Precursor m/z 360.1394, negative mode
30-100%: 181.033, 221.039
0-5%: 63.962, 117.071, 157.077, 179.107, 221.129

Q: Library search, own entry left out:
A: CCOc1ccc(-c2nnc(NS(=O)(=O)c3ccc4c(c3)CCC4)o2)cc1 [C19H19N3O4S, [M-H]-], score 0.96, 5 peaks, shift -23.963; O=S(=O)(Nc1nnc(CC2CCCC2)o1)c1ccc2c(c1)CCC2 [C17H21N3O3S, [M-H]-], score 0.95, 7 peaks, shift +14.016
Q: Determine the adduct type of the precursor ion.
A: [M-H]-
Q: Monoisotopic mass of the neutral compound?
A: 361.1460
Q: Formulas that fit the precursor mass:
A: C18H21ClFN5 (-0.8 ppm), C18H23N3O3S (+1.8 ppm), C17H25ClFNO4 (+2.9 ppm), C23H20FNO2 (-3.1 ppm), C13H30Cl2N3O2P (+3.9 ppm); 77 CHNOPSFCl formulas within 10 ppm
Q: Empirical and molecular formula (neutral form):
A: C18H23N3O3S
Q: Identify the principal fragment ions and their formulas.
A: 181.033 C9H9O2S-; 117.071 C9H9-
Q: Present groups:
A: sulfonamide, benzene ring
Q: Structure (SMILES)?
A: O=S(=O)(Nc1nnc(CC2CCCCC2)o1)c1ccc2c(c1)CCC2
Q: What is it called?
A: N-[5-(cyclohexylmethyl)-1,3,4-oxadiazol-2-yl]-2,3-dihydro-1H-indene-5-sulfonamide
Q: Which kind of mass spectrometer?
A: Bruker timsTOF Pro 2
Q: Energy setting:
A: 40 eV
Q: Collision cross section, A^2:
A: 190.9
